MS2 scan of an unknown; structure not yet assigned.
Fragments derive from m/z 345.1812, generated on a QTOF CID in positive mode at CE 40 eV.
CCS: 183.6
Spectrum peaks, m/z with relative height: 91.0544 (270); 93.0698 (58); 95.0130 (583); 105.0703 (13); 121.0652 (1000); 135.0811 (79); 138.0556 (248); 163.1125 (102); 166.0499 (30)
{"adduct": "[M+H]+", "formula": "C19H24N2O4", "smiles": "COc1ccccc1CC(C)(C)NC(=O)C(C)NC(=O)c1ccoc1"}
